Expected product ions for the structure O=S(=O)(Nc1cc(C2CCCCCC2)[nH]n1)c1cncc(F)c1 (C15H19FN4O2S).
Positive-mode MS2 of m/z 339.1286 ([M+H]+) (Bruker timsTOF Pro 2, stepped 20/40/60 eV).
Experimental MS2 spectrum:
DOMINANT (30-100%): 339.1293
INTERMEDIATE (5-30%): 96.0562 97.0638 110.0718 136.0876 179.1422 275.1678
MINOR (0-5%): 94.0655 122.0718 123.0792 150.1034 162.0028 178.1345 243.0355
Collision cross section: 184.1
